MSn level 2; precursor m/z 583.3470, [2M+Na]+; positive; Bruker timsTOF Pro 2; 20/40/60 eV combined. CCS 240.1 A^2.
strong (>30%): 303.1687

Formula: C15H24N2O3
Fragments: 303.1687 C15H24N2NaO3+
